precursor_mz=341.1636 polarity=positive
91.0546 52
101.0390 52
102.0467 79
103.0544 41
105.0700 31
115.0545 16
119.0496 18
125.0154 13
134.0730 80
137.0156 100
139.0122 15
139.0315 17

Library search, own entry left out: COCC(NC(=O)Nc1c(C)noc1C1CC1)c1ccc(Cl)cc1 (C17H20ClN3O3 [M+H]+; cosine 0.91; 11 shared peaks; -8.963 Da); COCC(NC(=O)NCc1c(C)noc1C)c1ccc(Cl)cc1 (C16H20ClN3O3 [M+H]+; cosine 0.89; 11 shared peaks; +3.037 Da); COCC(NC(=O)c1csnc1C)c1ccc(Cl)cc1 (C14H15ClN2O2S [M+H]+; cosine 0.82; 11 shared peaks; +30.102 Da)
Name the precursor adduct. [M+H]+
Candidate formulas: C9H25N8O2PS (+1.3 ppm), C17H25ClN2O3 (+2.8 ppm), C15H21F5N2O (-3.2 ppm), C9H22FN8O3P (+7.9 ppm), C13H21FN8S (-9.0 ppm); 49 CHNOPSFCl formulas within 10 ppm
Empirical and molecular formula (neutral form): C17H25ClN2O3
Main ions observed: 137.0156 C8H6Cl+; 102.0467 C8H6+; 91.0546 C7H7+
Compound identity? 1-[1-(4-chlorophenyl)-2-methoxyethyl]-3-(2,2-dimethyloxan-4-yl)urea
Structure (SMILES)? COCC(NC(=O)NC1CCOC(C)(C)C1)c1ccc(Cl)cc1
Instrument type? Bruker timsTOF Pro 2
Collision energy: 60 eV
CCS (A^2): 269.8
